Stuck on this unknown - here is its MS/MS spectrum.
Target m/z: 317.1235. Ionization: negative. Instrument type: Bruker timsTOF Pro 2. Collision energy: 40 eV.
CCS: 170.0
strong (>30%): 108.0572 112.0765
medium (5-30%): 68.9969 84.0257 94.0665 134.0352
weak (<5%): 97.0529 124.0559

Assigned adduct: [M-H]-. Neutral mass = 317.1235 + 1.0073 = 318.1308 Da.
Of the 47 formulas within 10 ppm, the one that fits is C13H17F3N4O2 (+1.3 ppm, RDBE 6).
Fragment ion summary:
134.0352 C6H4N3O-, loss of C7H12F3NO
112.0765 C6H10NO-, loss of C7H6F3N3O
108.0572 C5H6N3-, loss of C8H10F3NO2
94.0665 C6H8N-, loss of C7H8F3N3O2
68.9969 CF3-, loss of C12H16N4O2
Assigned: 2,2-dimethyl-N-(3-methylpyridazin-4-yl)-6-(trifluoromethyl)morpholine-4-carboxamide / C13H17F3N4O2 / Cc1nnccc1NC(=O)N1CC(C(F)(F)F)OC(C)(C)C1
